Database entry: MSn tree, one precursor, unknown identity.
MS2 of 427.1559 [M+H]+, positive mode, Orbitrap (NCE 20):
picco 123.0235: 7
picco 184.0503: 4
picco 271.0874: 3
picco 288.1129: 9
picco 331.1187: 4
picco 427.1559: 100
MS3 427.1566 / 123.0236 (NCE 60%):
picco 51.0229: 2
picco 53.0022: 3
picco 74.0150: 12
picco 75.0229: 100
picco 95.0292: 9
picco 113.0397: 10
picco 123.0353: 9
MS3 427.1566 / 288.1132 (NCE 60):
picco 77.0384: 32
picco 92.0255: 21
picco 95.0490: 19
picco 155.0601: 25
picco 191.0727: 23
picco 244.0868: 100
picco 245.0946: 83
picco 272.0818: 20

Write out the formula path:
C25H20FN4O2+, minus C18H16N4O gives C7H4FO+
C25H20FN4O2+, minus C7H6FNO gives C18H14N3O+
Q: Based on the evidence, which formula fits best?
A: C25H19FN4O2
Q: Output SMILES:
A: COc1ccc(C2=NN(C(=O)c3ccccc3F)C(c3ccc4nccnc4c3)C2)cc1
